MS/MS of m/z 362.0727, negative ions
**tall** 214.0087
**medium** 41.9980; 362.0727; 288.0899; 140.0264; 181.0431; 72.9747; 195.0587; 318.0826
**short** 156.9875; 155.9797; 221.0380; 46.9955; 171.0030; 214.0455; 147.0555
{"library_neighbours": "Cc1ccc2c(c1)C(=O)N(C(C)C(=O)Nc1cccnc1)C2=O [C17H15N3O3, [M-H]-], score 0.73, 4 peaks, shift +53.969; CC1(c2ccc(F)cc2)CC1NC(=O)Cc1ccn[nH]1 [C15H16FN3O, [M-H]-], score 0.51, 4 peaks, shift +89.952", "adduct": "[M-H]-", "neutral_mass": "363.0808", "candidate_formulas": "C9H22ClN5O4S2 (-0.5 ppm), C14H22Cl2F3NS (-0.6 ppm), C17H18ClN3O2S (-2.3 ppm); 56 CHNOPSFCl formulas within 5 ppm", "formula": "C17H18ClN3O2S", "smiles": "Cc1c(Cl)cccc1NC(=O)CSc1nc(=O)[nH]c2c1CCCC2", "instrument": "Orbitrap ID-X", "collision_energy": "NCE 20/30/60 merged"}
